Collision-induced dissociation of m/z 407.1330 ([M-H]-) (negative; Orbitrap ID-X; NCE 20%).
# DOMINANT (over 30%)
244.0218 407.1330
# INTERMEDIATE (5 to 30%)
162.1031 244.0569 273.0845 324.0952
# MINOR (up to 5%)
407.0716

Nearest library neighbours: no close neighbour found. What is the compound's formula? C19H19F3N4O3. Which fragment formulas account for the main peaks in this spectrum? 162.1031 C9H12N3-. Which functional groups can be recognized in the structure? amide; benzene ring; pyridine; piperazine; trifluoromethyl. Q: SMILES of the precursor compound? O=C(NCC(=O)N1CCN(c2ccccn2)CC1)c1ccc(OC(F)(F)F)cc1. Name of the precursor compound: N-{2-OXO-2-[4-(PYRIDIN-2-YL)PIPERAZIN-1-YL]ETHYL}-4-(TRIFLUOROMETHOXY)BENZAMIDE.
